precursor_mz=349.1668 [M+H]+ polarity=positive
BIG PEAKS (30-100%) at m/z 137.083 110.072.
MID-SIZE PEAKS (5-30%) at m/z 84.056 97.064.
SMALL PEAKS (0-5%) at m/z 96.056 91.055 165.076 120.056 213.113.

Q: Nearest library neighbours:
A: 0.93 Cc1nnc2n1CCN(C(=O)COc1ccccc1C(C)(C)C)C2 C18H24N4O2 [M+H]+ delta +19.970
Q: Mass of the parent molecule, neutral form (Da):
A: 348.1586
Q: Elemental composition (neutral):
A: C20H20N4O2
Q: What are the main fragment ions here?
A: 137.083 C6H9N4+; 110.072 C5H8N3+; 96.056 C4H6N3+; 84.056 C3H6N3+
Q: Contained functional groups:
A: amide; benzene ring
Q: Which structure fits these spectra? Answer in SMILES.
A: Cc1nnc2n1CCN(C(=O)C(Oc1ccccc1)c1ccccc1)C2
Q: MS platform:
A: Bruker timsTOF Pro 2
Q: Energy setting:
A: 60 eV
Q: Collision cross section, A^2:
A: 178.0
